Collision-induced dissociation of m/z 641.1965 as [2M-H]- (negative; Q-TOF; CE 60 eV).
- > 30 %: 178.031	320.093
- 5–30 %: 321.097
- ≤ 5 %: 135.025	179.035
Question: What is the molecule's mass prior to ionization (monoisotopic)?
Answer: 321.1013
Question: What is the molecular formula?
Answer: C16H16FNO5
Question: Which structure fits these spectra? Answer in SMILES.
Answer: c12ccc(F)cc1cc(C(=O)NCC1(C(=O)O)CCOCC1)o2
